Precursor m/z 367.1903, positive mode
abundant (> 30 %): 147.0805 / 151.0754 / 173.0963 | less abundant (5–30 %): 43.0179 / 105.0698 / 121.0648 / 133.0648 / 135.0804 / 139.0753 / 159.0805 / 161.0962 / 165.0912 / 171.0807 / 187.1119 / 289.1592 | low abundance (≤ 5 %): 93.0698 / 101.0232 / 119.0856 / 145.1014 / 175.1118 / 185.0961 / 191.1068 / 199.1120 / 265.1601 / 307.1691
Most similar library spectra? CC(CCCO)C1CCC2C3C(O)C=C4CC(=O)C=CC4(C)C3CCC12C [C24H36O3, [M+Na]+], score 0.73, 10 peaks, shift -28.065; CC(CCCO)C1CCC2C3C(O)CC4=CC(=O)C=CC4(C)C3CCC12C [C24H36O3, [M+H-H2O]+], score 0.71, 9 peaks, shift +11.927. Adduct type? [M+H]+. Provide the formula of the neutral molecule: C23H26O4. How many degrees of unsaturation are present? 11. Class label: Lipids and lipid-like molecules > Steroids and steroid derivatives > Pregnane steroids. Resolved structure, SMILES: CC(=O)OCC(=O)C1=CCC2C3CCC4=CC(=O)C=CC4(C)C3=CCC12C. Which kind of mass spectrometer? Orbitrap ID-X. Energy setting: 30% (normalized).
